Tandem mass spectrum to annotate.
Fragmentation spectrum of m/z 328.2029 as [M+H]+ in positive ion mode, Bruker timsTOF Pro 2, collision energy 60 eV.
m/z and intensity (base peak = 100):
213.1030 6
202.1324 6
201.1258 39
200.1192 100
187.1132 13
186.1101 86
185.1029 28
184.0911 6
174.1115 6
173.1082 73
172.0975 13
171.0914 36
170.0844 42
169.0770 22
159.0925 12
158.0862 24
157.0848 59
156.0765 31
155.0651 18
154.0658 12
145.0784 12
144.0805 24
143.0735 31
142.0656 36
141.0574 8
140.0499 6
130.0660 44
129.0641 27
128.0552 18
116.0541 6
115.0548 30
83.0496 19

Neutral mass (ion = [M+H]+): 328.2029 - 1.0073 = 327.1956 Da.
Of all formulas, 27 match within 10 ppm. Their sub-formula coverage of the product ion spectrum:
C10H27FN7O2P +2.6 ppm, 67%
C19H25N3O2 +2.9 ppm, 72%
C9H23F2N9O2 +4.1 ppm, 52%
C12H22FN9O +7.6 ppm, 71%
C14H23F2N7 -8.2 ppm, 51%
Candidate C19H25N3O2 preferred (+2.9 ppm, RDBE 9); candidates such as C12H22FN9O achieve the same coverage only with more heteroatom kinds.
Assign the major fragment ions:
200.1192 C12H14N3+, loss of C7H12O2
173.1082 C11H13N2+, loss of C8H13NO2
171.0914 C11H11N2+, loss of C8H15NO2
170.0844 C11H10N2+, loss of C8H16NO2
143.0735 C10H9N+, loss of C9H17N2O2
142.0656 C10H8N+, loss of C9H18N2O2
130.0660 C9H8N+, loss of C10H18N2O2
Substructures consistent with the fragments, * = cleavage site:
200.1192 *NCc1cc(N(C)C)nc2ccccc12
173.1082 *c1cc(N(C)C)nc2ccccc12
171.0914 *c1cc(N(C)C)nc2ccccc12
170.0844 *c1cc(N(C)C)nc2ccccc12
Confirmed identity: N-{[2-(dimethylamino)quinolin-4-yl]methyl}-2-(oxan-4-yl)acetamide, C19H25N3O2, CN(C)c1cc(CNC(=O)CC2CCOCC2)c2ccccc2n1
